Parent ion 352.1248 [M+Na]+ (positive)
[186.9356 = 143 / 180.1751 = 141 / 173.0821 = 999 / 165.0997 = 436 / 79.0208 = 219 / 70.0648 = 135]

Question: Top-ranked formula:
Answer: C15H18F3N3O2
Question: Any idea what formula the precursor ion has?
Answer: C15H18F3N3NaO2+
Question: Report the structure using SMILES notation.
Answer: CN(C)C(=O)C1CCCN1C(=O)Cc1cccc(C(F)(F)F)n1
Question: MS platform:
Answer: Orbitrap ID-X
Question: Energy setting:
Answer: 45% (normalized)
